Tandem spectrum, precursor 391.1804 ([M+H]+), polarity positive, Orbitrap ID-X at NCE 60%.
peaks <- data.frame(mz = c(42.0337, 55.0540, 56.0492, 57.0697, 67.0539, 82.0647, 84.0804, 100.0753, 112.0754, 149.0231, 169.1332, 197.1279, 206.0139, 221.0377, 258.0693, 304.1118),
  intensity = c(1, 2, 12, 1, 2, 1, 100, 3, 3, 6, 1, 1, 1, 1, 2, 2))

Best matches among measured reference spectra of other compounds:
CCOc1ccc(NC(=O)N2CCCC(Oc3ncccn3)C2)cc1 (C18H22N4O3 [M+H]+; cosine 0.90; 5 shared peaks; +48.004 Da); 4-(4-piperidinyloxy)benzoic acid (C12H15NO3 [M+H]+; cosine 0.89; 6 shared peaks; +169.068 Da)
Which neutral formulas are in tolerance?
C19H24ClFN6 (-1.0 ppm), C19H26N4O3S (+1.4 ppm), C16H33ClF2N2S2 (-2.7 ppm); 56 CHNOPSFCl formulas within 5 ppm
Deduce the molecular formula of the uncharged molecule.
C19H26N4O3S
Inferred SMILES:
COc1cc2nc(C)sc2cc1NC(=O)N1CCCC1CN1CCOCC1
